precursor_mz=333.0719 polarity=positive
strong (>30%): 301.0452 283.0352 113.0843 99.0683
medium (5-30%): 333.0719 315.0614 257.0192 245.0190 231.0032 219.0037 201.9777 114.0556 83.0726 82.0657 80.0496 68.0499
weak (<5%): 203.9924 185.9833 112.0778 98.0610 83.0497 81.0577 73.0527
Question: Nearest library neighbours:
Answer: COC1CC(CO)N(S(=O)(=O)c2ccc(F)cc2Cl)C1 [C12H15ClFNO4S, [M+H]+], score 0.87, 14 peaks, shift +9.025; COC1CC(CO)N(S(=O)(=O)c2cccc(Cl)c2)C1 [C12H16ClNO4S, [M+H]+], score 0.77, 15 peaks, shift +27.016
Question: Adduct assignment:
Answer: [M+H]+
Question: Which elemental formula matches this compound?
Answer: C13H14F2N2O4S
Question: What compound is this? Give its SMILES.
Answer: COC1CC(CO)N(S(=O)(=O)c2c(F)cc(C#N)cc2F)C1
Question: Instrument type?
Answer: Bruker timsTOF Pro 2
Question: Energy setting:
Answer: 20 eV
Question: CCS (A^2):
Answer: 165.2
